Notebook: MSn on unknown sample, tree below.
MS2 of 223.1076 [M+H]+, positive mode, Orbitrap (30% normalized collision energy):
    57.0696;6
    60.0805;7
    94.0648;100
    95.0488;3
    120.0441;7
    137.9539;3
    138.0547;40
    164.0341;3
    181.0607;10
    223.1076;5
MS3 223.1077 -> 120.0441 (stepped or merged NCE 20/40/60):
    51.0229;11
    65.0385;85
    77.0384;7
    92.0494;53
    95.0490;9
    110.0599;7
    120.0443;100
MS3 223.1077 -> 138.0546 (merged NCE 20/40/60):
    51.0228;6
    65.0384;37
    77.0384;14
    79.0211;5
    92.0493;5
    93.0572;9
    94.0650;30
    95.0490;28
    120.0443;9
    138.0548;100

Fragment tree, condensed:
C11H15N2O3+ -(C4H9NO2)-> C7H6NO+
C11H15N2O3+ -(C4H7NO)-> C7H8NO2+
formula: C11H14N2O3
smiles: CC(C)NC(=O)Nc1ccc(C(=O)O)cc1
